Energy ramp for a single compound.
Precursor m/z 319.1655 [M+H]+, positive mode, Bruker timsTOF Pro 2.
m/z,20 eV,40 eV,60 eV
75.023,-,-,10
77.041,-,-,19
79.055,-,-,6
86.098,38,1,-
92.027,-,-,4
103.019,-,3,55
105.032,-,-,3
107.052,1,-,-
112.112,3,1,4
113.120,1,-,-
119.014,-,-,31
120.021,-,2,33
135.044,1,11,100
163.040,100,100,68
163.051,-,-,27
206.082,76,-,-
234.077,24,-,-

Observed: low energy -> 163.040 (C9H7O3+) base peak; high energy -> 135.044 (C8H7O2+) base peak.
- What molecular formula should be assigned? C17H22N2O4
- Structure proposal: COC(=O)c1ccc(C(=O)NC(C)C(=O)NC2CCCC2)cc1
